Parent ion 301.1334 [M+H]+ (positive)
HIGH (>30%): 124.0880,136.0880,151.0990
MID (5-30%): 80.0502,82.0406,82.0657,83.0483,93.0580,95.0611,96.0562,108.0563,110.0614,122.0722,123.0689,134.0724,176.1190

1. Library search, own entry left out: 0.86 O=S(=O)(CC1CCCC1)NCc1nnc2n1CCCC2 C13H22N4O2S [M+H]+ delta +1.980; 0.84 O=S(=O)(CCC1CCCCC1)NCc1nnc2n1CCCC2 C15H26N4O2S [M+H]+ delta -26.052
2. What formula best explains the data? C12H20N4O3S
3. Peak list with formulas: 151.0990 C7H11N4+; 136.0880 C7H10N3+; 124.0880 C6H10N3+; 96.0562 C4H6N3+; 82.0406 C3H4N3+
4. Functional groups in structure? methoxy, sulfonamide
5. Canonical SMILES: COCC1(S(=O)(=O)NCc2nnc3n2CCCC3)CC1
6. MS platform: Bruker timsTOF Pro 2
7. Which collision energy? 60 eV
8. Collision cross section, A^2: 165.8
